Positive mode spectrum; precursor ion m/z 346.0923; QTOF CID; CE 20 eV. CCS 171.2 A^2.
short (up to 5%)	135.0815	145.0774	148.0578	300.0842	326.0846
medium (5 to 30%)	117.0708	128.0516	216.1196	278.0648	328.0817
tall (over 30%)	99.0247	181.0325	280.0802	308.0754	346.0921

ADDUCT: [M+H]+
NEUTRAL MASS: 345.0846
PRECURSOR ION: C15H18F2NO4S+
FRAGMENTS: 328.0817 C15H16F2NO3S+; 326.0846 C15H17FNO4S+; 308.0754 C15H15FNO3S+; 280.0802 C14H15FNO2S+; 278.0648 C14H13FNO2S+
NEUTRAL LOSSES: H2O (water) to 328.0817; FH (hydrogen fluoride) to 326.0846
FORMULA: C15H17F2NO4S
RDBE: 7
GROUPS: carboxylic acid, sulfonamide, benzene ring, piperidine
SMILES: S(=O)(=O)(c1ccc2c(c1)CCC2)N1CCC(F)(F)C(C(=O)O)C1
